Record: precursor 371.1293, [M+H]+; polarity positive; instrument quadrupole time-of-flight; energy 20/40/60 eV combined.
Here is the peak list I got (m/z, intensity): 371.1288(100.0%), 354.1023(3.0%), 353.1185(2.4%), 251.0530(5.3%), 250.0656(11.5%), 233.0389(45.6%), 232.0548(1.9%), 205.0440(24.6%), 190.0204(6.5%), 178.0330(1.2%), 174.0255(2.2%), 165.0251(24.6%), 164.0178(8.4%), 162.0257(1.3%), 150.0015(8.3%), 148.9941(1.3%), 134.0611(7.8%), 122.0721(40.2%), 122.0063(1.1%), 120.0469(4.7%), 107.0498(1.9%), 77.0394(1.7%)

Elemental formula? C17H18N6O2S
What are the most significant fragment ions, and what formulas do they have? 233.0389 C11H9N2O2S+; 205.0440 C10H9N2OS+; 122.0721 C6H8N3+
Detected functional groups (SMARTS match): amide, methoxy, aniline nitrogen, benzene ring, thiazole
Give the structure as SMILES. COc1ccc(Nc2nc(C(=O)NC3CCCn4ncnc43)cs2)cc1
Compound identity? 2-[(4-methoxyphenyl)amino]-N-{5H,6H,7H,8H-[1,2,4]triazolo[1,5-a]pyridin-8-yl}-1,3-thiazole-4-carboxamide
